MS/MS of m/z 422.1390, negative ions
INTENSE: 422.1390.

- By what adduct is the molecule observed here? [M-H]-
- Identify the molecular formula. C19H25N3O6S
- RDB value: 9
- Which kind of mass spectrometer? Orbitrap ID-X
- Which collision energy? 20% (normalized)
